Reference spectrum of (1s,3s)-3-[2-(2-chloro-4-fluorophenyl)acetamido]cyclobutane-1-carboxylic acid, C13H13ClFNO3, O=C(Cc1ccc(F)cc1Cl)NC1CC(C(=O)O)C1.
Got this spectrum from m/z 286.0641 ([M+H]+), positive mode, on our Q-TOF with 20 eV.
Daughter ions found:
mz,intensity,formula
98.0607,100,C5H8NO+
99.0442,4,C5H7O2+
116.0711,7,C5H10NO2+
143.0070,22,C7H5ClF+
268.0536,52,C13H12ClFNO2+
286.0640,21,C13H14ClFNO3+
Collision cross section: 159.9
